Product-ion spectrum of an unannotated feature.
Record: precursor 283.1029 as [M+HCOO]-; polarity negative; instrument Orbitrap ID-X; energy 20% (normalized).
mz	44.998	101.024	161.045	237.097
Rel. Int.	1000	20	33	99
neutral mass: 238.1053
fragments: 237.097 C9H17O7-; 161.045 C6H9O5-; 44.998 CHO2-
neutral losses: CH2O2 (formic acid from the adduct) to 237.097
formula: C9H18O7
rdbe: 1
class: Organic oxygen compounds > Organooxygen compounds
groups: alcohol; glycoside
smiles: O(CC(C)O)C1OC(CO)C(O)C(O)C1O
name: 2-Hydroxypropyl beta-D-glucopyranoside
